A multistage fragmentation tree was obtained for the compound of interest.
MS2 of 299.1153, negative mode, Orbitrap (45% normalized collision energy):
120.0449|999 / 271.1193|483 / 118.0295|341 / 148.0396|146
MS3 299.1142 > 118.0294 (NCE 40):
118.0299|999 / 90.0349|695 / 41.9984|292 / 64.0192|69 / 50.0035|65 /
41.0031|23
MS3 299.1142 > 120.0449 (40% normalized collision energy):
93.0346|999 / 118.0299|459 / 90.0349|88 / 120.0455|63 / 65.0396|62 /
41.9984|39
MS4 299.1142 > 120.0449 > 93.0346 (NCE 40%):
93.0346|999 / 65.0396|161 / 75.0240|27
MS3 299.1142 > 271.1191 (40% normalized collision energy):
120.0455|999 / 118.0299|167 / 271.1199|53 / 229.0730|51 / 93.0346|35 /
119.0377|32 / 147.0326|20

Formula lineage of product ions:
C15H15N4O3- -(C8H11N3O2)-> C7H4NO-
C15H15N4O3- -(C8H9N3O2)-> C7H6NO- -(CHN)-> C6H5O-
C15H15N4O3- -(CO)-> C14H15N4O2-
Adduct	[M-H]-
Formula	C15H16N4O3
Smiles	CC(C)n1cc(NC(=O)c2ccc3c(c2)NC(=O)CO3)cn1
